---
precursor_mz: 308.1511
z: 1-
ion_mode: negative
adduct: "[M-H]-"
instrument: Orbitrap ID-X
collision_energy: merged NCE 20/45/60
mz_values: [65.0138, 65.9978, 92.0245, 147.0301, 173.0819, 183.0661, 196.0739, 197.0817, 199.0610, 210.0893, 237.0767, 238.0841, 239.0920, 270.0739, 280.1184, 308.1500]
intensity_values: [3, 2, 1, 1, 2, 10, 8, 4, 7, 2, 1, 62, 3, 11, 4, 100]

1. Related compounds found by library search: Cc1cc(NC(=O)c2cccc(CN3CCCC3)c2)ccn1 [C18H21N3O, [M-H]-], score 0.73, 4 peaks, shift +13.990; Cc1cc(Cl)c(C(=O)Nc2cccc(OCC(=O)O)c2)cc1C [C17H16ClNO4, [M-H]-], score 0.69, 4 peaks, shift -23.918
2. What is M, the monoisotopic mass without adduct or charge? 309.1590
3. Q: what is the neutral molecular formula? C17H19N5O
4. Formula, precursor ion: C17H18N5O-
5. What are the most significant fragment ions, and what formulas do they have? 280.1184 C15H14N5O-, 239.0920 C13H11N4O-, 238.0841 C13H10N4O-, 199.0610 C10H7N4O-, 197.0817 C11H9N4-, 196.0739 C11H8N4-, 183.0661 C10H7N4-
6. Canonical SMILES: Cc1cccc(-c2nc3nc(CN4CCCC4)cc(=O)n3[nH]2)c1
7. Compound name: 2-(3-METHYLPHENYL)-5-[(PYRROLIDIN-1-YL)METHYL]-4H,7H-[1,2,4]TRIAZOLO[1,5-A]PYRIMIDIN-7-ONE
